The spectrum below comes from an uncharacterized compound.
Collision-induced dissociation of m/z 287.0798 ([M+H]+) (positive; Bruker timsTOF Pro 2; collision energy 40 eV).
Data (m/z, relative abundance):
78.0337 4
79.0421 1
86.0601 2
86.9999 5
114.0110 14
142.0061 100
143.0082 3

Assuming [M+H]+, subtracting the adduct gives 287.0798 - 1.0073 = 286.0725 Da for the neutral.
Mass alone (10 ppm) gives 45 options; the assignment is C12H15ClN2O4, error +1.7 ppm, RDBE 6.
Peak-by-peak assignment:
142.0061 C6H5ClNO+, loss of C6H11NO3
114.0110 C5H5ClN+, loss of C7H11NO4
78.0337 C5H4N+, loss of C7H12ClNO4
Which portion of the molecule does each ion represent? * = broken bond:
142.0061 *C(=O)c1cc(Cl)cn1C
114.0110 *c1cc(Cl)cn1C
78.0337 *c1cc(*)n(C)c1
Record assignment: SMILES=Cn1cc(Cl)cc1C(=O)N1CCOCC1CC(=O)O; formula=C12H15ClN2O4
